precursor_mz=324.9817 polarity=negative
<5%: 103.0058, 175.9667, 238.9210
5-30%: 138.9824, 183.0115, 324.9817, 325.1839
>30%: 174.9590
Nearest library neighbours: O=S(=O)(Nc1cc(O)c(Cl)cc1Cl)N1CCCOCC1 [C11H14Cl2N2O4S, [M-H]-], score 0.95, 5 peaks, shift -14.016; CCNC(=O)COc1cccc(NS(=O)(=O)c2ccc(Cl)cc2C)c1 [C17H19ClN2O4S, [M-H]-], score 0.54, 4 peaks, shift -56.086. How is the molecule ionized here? [M-H]-. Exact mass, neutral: 325.9895. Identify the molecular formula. C10H12Cl2N2O4S. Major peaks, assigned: 238.9210 C6H3Cl2NO3S-, 175.9667 C6H4Cl2NO-. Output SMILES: O=S(=O)(Nc1cc(O)c(Cl)cc1Cl)N1CCOCC1. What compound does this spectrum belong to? N-(2,4-dichloro-5-hydroxyphenyl)morpholine-4-sulfonamide. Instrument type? Orbitrap ID-X. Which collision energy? NCE 45.
